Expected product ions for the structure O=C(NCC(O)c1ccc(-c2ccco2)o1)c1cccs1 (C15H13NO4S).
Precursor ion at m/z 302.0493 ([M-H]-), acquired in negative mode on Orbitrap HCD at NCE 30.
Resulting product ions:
**INTENSE (>30%)** 168.012 [C7H6NO2S-] / 84.009 [C3H2NO2-]
**MODERATE (5-30%)** 41.998 [CNO-] / 190.050 [C10H8NO3-] / 133.029 [C8H5O2-] / 82.996 [C4H3S-]
**FAINT (<5%)** 105.034 [C7H5O-] / 123.045
